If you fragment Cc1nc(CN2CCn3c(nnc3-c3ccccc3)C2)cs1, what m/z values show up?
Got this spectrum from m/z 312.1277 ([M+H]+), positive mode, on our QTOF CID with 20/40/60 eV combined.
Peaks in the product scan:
70.9957/14.2; 104.0500/9.7; 112.0220/35.5; 172.0862/13.1; 199.0983/18.7; 200.1057/37.2; 312.1281/100.0
